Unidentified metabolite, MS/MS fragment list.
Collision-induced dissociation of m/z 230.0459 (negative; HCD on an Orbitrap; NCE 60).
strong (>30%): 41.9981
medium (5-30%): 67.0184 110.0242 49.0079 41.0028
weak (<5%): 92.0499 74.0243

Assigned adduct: [M-H]-. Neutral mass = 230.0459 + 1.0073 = 231.0532 Da.
Within 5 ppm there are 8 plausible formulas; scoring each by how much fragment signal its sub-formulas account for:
C12H9NO4 +0.1 ppm, 100%
C10H11F2NOS +1.0 ppm, 90%
C7H10ClN5O2 +3.8 ppm, 100%
C6H10N5O3P +4.5 ppm, 100%
C9H10FNO5 -4.9 ppm, 100%
Tie-break: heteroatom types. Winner C12H9NO4 (+0.1 ppm, RDBE 9); runner-up C7H10ClN5O2 needs more element kinds.
Here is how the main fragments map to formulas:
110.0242 C5H4NO2-, loss of C7H4O2
67.0184 C4H3O-, loss of C8H5NO3
49.0079 C4H-, loss of C8H7NO4
41.9981 CNO-, loss of C11H8O3; cyanate
Cleaved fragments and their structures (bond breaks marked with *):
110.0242 *NC(=O)c1ccco1
67.0184 *c1ccco1
Taken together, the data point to 3-(furan-2-amido)benzoic acid (C12H9NO4; O=C(O)c1cccc(NC(=O)c2ccco2)c1).
